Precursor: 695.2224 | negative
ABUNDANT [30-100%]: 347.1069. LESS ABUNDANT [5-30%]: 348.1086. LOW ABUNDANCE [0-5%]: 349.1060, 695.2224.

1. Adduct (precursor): [2M-H]-
2. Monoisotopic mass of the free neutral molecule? 348.1144
3. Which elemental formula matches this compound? C17H20N2O4S
4. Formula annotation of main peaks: 347.1069 C17H19N2O4S-
5. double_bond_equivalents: 9
6. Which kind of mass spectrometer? Bruker timsTOF Pro 2
7. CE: 20 eV
8. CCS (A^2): 247.5
